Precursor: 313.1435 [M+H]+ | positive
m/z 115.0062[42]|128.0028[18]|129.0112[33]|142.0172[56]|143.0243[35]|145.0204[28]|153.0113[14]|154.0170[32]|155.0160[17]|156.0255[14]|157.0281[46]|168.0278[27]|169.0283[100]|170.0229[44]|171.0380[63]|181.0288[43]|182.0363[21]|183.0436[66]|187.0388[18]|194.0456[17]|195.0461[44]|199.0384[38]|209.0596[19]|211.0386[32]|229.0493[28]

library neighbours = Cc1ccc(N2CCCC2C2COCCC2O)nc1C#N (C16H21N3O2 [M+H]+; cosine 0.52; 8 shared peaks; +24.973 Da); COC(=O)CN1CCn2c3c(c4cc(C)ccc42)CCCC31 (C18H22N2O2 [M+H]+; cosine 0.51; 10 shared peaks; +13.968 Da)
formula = C14H21ClN4O2
fragments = 211.0386 C8H8ClN4O+; 199.0384 C7H8ClN4O+; 183.0436 C7H8ClN4+; 142.0172 C5H5ClN3+; 115.0062 C4H4ClN2+
groups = alcohol; pyrrolidine; pyrimidine; aryl chloride
smiles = CC1CC(O)CN1c1ncc(Cl)c(N2CC(O)CC2C)n1
name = 1-[5-chloro-4-(4-hydroxy-2-methylpyrrolidin-1-yl)pyrimidin-2-yl]-5-methylpyrrolidin-3-ol
instrument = Bruker timsTOF Pro 2
collision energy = 60 eV
ccs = 173.7
